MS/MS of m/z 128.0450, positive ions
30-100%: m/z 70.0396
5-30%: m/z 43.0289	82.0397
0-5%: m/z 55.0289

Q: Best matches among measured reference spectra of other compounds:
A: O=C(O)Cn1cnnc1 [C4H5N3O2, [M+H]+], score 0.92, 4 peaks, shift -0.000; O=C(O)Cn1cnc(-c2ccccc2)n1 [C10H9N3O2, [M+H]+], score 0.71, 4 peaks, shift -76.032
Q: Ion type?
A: [M+H]+
Q: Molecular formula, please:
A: C4H5N3O2
Q: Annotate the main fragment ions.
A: 82.0397 C3H4N3+; 70.0396 C2H4N3+
Q: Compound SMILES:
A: O=C(O)Cn1cncn1
Q: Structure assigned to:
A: Azole-TP 1,2,4 triazole acetic acid
Q: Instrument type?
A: Orbitrap ID-X
Q: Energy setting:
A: NCE 60
